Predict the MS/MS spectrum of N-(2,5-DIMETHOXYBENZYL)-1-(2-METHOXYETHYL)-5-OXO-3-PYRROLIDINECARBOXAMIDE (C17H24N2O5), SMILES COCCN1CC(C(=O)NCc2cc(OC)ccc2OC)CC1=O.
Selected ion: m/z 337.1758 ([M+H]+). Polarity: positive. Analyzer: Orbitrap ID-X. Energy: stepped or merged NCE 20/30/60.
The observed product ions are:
intense [above 30% of base peak]:
121.065,151.075
moderate [5-30%]:
91.054,95.049,110.060,123.080,139.075,305.151
faint [below 5%]:
82.065,88.075,106.041,199.108,337.178
